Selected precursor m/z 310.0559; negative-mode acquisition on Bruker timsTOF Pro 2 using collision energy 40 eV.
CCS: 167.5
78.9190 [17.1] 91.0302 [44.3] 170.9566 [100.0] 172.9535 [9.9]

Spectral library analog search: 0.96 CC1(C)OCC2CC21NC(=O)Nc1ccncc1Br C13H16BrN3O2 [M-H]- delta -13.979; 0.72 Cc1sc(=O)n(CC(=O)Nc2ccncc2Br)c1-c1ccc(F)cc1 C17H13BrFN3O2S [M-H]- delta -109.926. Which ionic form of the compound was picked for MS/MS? [M-H]-. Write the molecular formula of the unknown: C13H18BrN3O. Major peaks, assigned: 170.9566 C5H4BrN2-, 91.0302 C5H3N2-, 78.9190 Br-. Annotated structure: C(=O)(Nc1ccncc1Br)NC1CCCC1(C)C.
